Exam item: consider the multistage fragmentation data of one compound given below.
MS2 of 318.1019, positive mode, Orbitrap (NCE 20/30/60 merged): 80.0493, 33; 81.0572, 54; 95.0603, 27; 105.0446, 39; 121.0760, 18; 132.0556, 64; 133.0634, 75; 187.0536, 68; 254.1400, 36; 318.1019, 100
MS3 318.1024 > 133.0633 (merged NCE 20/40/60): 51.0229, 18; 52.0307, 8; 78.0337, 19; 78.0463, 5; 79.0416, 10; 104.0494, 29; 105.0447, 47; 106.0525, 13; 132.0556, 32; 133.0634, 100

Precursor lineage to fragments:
C14H16N5O2S+ -(C7H9N2O2S)-> C7H7N3+
ADDUCT	[M+H]+
FORMULA	C14H15N5O2S
NAME	3-cyclopropyl-N-(1H-indazol-4-yl)-1-methyl-1H-pyrazole-5-sulfonamide
SMILES	Cn1nc(C2CC2)cc1S(=O)(=O)Nc1cccc2[nH]ncc12
